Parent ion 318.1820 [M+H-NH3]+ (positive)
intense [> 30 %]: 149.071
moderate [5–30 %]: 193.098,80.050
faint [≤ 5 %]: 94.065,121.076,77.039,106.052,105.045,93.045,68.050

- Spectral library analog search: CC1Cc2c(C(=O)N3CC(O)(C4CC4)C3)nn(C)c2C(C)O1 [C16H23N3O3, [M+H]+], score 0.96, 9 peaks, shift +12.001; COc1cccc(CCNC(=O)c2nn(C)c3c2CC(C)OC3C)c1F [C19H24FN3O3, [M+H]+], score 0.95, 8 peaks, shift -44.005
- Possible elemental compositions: C17H26N4O3 (+2.3 ppm), C17H34O2S2 (+3.7 ppm), C16H30O7 (+6.3 ppm), C17H29ClF2N2 (+7.6 ppm), C14H27F5N2O (-9.2 ppm); 20 CHNOPSFCl formulas within 10 ppm
- Chemical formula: C17H26N4O3
- Resolved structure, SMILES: CC1Cc2c(C(=O)N(C)C3(C(N)=O)CCCC3)nn(C)c2C(C)O1
- Which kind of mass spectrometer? Bruker timsTOF Pro 2
- Collision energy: 60 eV
- CCS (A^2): 177.0
